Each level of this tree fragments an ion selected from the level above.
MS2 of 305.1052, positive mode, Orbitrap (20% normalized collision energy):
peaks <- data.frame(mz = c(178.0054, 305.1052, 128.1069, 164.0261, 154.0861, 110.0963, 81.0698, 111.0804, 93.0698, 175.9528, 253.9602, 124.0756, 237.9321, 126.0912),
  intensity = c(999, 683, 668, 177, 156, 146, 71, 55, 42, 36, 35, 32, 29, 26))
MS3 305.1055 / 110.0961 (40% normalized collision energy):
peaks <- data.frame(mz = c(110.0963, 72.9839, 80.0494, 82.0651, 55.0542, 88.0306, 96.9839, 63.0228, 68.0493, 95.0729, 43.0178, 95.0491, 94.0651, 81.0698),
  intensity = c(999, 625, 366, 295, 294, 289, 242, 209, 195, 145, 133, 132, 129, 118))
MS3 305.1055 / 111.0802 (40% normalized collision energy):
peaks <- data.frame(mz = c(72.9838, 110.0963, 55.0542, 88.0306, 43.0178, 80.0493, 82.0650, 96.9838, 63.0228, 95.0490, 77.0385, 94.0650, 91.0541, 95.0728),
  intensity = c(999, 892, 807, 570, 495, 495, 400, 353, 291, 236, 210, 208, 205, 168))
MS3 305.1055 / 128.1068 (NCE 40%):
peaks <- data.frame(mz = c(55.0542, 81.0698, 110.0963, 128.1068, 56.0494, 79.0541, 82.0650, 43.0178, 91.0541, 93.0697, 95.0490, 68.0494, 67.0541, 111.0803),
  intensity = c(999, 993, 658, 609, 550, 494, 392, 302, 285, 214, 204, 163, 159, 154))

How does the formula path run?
C16H18ClN2O2+, minus C9H6ClNO2 gives C7H12N+
C16H18ClN2O2+, minus C9H7ClN2O gives C7H11O+
C16H18ClN2O2+, minus C9H4ClNO gives C7H14NO+
adduct	[M+H]+
formula	C16H17ClN2O2
smiles	O=C(c1cc2ccc(Cl)cc2[nH]1)N1CC(C2CCOC2)C1
